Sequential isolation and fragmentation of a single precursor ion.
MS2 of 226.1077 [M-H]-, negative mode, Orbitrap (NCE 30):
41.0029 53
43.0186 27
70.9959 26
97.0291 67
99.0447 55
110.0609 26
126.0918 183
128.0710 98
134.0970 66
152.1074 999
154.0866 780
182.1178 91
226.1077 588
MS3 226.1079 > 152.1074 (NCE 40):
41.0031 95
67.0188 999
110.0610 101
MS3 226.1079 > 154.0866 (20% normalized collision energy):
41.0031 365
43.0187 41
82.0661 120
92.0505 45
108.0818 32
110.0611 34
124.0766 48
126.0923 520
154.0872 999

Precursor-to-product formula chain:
C11H16NO4- -(C2H2O3)-> C9H14NO-
C11H16NO4- -(C3H4O2)-> C8H12NO2-
1. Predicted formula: C11H17NO4
2. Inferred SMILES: O=C(O)C1CCCCN1C(=O)C1CCCO1
